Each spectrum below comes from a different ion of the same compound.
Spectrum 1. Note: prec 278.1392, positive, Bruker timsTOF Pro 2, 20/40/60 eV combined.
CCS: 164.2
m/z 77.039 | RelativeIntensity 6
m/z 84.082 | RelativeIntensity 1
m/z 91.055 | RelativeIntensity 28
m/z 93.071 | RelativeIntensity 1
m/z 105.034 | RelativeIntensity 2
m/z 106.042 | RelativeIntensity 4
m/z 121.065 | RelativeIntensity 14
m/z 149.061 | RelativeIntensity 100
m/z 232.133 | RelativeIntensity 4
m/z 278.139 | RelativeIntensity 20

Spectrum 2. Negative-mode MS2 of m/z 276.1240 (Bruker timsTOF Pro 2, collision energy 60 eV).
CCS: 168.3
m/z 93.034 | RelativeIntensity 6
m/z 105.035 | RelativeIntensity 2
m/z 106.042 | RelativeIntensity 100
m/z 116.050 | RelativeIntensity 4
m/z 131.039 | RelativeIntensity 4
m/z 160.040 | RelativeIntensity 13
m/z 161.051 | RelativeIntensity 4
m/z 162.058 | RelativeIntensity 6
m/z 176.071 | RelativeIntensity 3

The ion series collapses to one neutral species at 277.1319 from 278.1392 as [M+H]+; 277.1313 from 276.1240 as [M-H]-.
{"formula": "C15H19NO4", "fragments": "from the [M-H]- precursor, 162.058 C9H8NO2-, 160.040 C9H6NO2-, 116.050 C8H6N-, 106.042 C7H6O-, 93.034 C6H5O-", "smiles": "OC(=O)C1(C)CCN(C(=O)c2ccc(C)c(OC)c2)C1"}
